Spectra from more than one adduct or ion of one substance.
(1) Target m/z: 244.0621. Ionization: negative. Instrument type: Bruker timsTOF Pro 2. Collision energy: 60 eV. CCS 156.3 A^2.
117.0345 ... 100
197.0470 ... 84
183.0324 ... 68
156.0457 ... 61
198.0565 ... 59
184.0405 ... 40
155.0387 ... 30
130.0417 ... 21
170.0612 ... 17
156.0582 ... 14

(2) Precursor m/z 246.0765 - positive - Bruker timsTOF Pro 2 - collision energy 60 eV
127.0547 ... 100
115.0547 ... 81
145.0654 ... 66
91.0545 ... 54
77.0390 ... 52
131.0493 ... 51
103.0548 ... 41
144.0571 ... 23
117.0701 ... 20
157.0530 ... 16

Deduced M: 245.0694 from 244.0621 as [M-H]-, 245.0692 from 246.0765 as [M+H]+.
formula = C13H11NO4
fragments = from the [M+H]+ precursor, 157.0530 C10H7NO+, 77.0390 C6H5+
smiles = Cc1[nH]c(=O)c(C(=O)O)cc1-c1ccc(O)cc1
